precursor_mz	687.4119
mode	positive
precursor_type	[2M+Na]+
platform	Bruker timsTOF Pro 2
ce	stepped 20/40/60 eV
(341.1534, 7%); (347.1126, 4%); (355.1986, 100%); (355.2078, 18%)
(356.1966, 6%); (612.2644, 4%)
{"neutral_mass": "332.2100", "formula": "C19H28N2O3"}
